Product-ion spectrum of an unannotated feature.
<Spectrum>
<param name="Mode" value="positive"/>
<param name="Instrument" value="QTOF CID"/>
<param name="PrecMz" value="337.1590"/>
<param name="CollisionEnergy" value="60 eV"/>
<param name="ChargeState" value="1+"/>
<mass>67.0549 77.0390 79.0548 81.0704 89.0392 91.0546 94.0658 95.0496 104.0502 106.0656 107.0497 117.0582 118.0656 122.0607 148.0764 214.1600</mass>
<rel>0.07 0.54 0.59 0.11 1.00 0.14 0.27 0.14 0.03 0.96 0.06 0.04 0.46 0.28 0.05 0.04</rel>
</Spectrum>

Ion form [M+H]+; neutral M computed as 337.1590 - 1.0073 = 336.1517.
Of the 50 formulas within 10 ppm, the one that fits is C17H24N2O3S (+2.9 ppm, RDBE 7).
Top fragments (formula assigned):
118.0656 C8H8N+, loss of C9H17NO3S
106.0656 C7H8N+, loss of C10H17NO3S
94.0658 C6H8N+, loss of C11H17NO3S
91.0546 C7H7+, loss of C10H18N2O3S; benzyl/tropylium
89.0392 C7H5+, loss of C10H20N2O3S
81.0704 C6H9+, loss of C11H16N2O3S
79.0548 C6H7+, loss of C11H18N2O3S
77.0390 C6H5+, loss of C11H20N2O3S; phenyl
67.0549 C5H7+, loss of C12H18N2O3S
On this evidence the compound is N-[(4-{2-azaspiro[3.5]nonane-2-sulfonyl}phenyl)methyl]acetamide (C17H24N2O3S), SMILES CC(=O)NCc1ccc(S(=O)(=O)N2CC3(CCCCC3)C2)cc1.
